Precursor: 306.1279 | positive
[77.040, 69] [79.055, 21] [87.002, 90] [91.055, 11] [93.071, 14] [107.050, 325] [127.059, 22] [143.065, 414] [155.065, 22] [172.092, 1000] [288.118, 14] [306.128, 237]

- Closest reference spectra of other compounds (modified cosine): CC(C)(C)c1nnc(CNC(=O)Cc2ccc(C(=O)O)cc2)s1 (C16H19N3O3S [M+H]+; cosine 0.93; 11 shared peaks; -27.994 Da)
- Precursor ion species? [M+H]+
- Give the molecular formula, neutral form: C15H19N3O2S
- Give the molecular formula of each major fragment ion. 172.092 C7H14N3S+; 143.065 C6H11N2S+; 107.050 C7H7O+; 87.002 C2H3N2S+; 77.040 C6H5+
- Which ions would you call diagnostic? 77.040 = phenyl
- Resolved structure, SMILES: C(=O)(Cc1cccc(O)c1)NCc1nnc(C(C)(C)C)s1
- Which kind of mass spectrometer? Bruker timsTOF Pro 2
- Energy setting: 20/40/60 eV combined
- CCS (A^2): 176.9
